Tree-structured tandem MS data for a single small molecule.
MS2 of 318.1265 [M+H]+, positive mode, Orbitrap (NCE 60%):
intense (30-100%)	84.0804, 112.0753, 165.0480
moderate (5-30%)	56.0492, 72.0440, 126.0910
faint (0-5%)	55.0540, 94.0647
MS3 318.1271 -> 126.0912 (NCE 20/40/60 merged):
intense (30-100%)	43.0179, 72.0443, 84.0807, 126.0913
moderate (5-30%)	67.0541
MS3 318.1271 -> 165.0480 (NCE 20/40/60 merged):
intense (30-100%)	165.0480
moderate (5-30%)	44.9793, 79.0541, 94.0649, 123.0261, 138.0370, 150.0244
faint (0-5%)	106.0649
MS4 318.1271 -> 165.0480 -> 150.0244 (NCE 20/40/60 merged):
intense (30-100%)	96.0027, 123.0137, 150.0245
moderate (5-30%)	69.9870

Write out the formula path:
C16H20N3O2S+ -(C9H8N2OS)-> C7H12NO+
C16H20N3O2S+ -(C8H11NO2)-> C8H9N2S+ -(CH3)-> C7H6N2S+
Based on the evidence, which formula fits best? C16H19N3O2S. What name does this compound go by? 1-acetyl-N-(4-methyl-1,3-benzothiazol-2-yl)piperidine-4-carboxamide. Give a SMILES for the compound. C1(C(=O)Nc2nc3c(C)cccc3s2)CCN(C(C)=O)CC1.
